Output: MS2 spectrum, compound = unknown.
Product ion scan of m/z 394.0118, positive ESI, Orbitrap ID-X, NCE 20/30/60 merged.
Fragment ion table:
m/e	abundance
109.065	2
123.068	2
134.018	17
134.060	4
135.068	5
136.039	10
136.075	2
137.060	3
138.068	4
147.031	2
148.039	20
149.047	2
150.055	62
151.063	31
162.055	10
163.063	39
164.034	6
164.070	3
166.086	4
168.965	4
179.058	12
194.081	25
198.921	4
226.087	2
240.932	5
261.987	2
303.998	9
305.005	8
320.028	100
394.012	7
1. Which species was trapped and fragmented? [M+H]+
2. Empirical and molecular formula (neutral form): C17H16BrNO3S
3. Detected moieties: lactam; methoxy; thioether; benzene ring; aryl bromide
4. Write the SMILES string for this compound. COc1ccc(N2C(=O)CSC2c2cccc(Br)c2)c(OC)c1
